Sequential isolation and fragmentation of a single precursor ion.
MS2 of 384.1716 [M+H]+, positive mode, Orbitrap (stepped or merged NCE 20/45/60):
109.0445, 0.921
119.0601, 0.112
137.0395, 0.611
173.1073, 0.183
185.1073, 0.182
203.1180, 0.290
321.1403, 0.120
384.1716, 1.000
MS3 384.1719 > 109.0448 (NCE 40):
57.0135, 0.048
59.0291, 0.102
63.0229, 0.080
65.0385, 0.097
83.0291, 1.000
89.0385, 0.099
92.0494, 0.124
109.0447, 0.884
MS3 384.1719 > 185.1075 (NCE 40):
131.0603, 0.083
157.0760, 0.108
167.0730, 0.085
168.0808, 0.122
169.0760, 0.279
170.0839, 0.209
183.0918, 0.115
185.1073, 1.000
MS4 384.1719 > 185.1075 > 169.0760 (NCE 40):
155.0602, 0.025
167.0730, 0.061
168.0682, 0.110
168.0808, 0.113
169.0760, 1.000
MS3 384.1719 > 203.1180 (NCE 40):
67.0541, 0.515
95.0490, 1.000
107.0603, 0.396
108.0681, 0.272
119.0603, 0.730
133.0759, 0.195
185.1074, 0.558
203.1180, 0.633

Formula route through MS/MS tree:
C21H23FN3O3+ -(C14H17N3O3)-> C7H6F+
C21H23FN3O3+ -(C9H10FNO3)-> C12H13N2+ -(CH4)-> C11H9N2+
C21H23FN3O3+ -(C9H8FNO2)-> C12H15N2O+
Q: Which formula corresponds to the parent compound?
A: C21H22FN3O3
Q: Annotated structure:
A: NC(=O)C1CCN(c2ccccc2NC(=O)C2Cc3cc(F)ccc3O2)CC1
